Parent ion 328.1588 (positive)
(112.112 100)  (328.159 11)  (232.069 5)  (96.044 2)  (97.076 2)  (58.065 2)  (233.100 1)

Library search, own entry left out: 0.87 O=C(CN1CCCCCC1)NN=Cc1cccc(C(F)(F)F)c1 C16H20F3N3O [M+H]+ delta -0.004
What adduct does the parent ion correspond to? [M+H]+
Exact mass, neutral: 327.1518
Which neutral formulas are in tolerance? C17H21N5S (-0.7 ppm), C11H20F3N5O3 (-0.9 ppm), C18H27Cl2N (-1.6 ppm), C12H24F2N3O3P (-2.5 ppm); 16 CHNOPSFCl formulas within 5 ppm
Formula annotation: C17H21N5S
Can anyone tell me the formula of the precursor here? C17H22N5S+
Substructures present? tertiary amine, benzene ring
Structure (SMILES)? c1ccc(-c2nnc3sc(CCN4CCCCCC4)nn23)cc1
Which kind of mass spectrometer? Orbitrap ID-X
Which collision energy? 30% (normalized)
